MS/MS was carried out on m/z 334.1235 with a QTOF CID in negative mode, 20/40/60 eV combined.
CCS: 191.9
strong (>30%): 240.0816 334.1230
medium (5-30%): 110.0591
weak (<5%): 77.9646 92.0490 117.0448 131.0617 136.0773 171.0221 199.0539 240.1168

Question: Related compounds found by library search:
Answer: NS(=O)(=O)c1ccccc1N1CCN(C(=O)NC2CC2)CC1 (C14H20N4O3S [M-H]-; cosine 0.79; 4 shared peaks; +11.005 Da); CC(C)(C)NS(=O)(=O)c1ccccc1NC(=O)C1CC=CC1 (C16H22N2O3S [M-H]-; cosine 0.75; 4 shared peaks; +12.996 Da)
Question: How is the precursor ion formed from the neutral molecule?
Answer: [M-H]-
Question: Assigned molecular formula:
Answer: C16H21N3O3S
Question: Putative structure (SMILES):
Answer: C#CCCCC(=O)N1CCN(c2ccccc2S(N)(=O)=O)CC1
